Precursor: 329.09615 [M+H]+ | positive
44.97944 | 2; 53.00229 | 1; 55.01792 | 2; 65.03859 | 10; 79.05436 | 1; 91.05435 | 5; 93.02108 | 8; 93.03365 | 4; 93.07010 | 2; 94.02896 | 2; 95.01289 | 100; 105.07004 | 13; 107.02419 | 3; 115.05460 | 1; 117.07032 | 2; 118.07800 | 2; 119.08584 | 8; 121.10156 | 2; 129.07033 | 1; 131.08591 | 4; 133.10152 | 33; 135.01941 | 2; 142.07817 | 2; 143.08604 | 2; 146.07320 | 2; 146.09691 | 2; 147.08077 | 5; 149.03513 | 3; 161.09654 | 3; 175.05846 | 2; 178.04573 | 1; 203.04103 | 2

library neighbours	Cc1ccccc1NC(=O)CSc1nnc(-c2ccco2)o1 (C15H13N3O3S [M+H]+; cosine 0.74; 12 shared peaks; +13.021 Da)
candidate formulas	C17H14ClFN4 (-0.7 ppm), C17H16N2O3S (+2.2 ppm), C13H20F3O2PS (+4.6 ppm); 38 CHNOPSFCl formulas within 5 ppm
formula	C17H16N2O3S
smiles	O=C(CSc1nnc(-c2ccco2)o1)c1c(C)cc(C)cc1C
instrument	Orbitrap ID-X
collision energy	NCE 60%
